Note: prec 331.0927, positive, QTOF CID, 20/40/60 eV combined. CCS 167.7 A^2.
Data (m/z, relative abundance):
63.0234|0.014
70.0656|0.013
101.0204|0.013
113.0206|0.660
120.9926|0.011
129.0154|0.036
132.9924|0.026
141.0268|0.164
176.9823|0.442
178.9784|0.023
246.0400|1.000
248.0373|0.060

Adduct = [M+H]+
Formula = C14H16F2N2O3S
Smiles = O=C(NC1CC1)C1CCCN1S(=O)(=O)c1cccc(F)c1F
